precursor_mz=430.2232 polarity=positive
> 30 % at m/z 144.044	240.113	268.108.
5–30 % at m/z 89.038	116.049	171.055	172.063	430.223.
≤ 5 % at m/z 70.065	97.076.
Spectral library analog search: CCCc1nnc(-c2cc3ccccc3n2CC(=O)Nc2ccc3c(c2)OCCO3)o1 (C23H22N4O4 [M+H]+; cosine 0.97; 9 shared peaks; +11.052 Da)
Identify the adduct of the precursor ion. [M+H]+
Formulas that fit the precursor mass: C16H33ClFN5O5 (+1.2 ppm), C25H27N5O2 (-1.3 ppm), C18H32FN7S2 (+3.4 ppm), C19H32ClN5O4 (+3.8 ppm), C17H34ClF2N5OS (+4.3 ppm); 47 CHNOPSFCl formulas within 5 ppm
Chemical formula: C25H27N5O2
Major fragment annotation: 268.108 C15H14N3O2+, 240.113 C14H14N3O+, 144.044 C9H6NO+
Anyone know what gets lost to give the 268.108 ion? C10H14N2
Candidate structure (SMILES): N1(C(=O)Cn2c(-c3nnc(CCC)o3)cc3ccccc32)CCN(c2ccccc2)CC1
Instrument: Orbitrap ID-X, MSn scans merged into one pseudo-MS2
CE: NCE 15/20/40/60 merged
